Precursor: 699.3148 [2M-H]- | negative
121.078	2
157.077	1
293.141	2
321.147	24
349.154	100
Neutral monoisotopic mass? 350.1604
Q: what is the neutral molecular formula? C17H18N8O
Give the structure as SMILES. n1ccncc1N1CCC(C(=O)Nc2ccc(-c3nnn[nH]3)cc2)CC1
Which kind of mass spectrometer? Bruker timsTOF Pro 2
Energy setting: stepped 20/40/60 eV
Collision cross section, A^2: 276.4
